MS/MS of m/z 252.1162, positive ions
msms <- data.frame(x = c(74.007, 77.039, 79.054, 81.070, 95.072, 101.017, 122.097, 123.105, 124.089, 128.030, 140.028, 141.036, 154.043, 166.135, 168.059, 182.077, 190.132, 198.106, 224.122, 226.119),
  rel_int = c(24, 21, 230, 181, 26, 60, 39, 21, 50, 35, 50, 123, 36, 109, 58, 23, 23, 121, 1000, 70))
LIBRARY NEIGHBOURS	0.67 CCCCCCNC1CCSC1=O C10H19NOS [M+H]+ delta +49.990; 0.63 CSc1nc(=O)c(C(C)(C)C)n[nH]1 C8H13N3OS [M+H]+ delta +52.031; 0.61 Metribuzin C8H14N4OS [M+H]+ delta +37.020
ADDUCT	[M+H-NH3]+
NEUTRAL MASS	268.1358
CANDIDATE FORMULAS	C10H22FN2O3P (+1.0 ppm), C12H20N4OS (-1.2 ppm), C12H17FN4O2 (+7.2 ppm), C11H25ClN2OS (-8.0 ppm); 16 CHNOPSFCl formulas within 10 ppm
FORMULA	C12H20N4OS
NEUTRAL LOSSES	CO (carbon monoxide) to 224.122
GROUPS	amide, thioether
SMILES	CC(Sc1nc(CCC2CCCC2)n[nH]1)C(N)=O
INSTRUMENT	Bruker timsTOF Pro 2
COLLISION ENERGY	40 eV
CCS	159.3
